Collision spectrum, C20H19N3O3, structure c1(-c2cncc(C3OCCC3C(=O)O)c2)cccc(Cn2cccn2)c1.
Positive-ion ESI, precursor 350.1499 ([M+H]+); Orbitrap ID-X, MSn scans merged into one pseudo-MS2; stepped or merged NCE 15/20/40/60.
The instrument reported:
MZ | Intensity
----- | -----
81.0444 | 4
167.0728 | 4
168.0806 | 4
180.0806 | 4
181.0882 | 5
182.0962 | 8
196.0754 | 5
208.1120 | 10
209.1198 | 23
210.1276 | 17
237.1146 | 7
239.0941 | 4
249.1260 | 6
264.1124 | 4
283.1204 | 9
350.1497 | 100
